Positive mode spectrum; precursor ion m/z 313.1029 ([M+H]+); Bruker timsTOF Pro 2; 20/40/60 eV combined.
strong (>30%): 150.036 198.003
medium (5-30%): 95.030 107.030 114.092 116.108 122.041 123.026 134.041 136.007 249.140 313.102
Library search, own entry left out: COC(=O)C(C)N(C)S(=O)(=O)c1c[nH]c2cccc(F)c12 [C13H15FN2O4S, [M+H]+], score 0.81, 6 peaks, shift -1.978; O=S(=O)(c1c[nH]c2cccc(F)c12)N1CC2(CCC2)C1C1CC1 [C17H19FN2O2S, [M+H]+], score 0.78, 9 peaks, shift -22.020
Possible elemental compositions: C22H13FO (+1.9 ppm), C14H17FN2O3S (+3.9 ppm), C12H14F2N6S (-4.0 ppm), C7H17F4N4O3P (-5.8 ppm); 59 CHNOPSFCl formulas within 10 ppm
What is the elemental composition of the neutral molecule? C14H17FN2O3S
Neutral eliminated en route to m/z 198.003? C6H13NO
Identify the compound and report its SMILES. CC1COCCN(S(=O)(=O)c2c[nH]c3cccc(F)c23)C1
Exam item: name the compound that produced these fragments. 4-fluoro-3-[(6-methyl-1,4-oxazepan-4-yl)sulfonyl]-1H-indole
